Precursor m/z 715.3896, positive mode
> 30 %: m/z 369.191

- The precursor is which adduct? [2M+Na]+
- Molecular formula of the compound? C18H26N4O3
- MS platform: Bruker timsTOF Pro 2
- Which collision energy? 40 eV
- CCS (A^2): 258.9
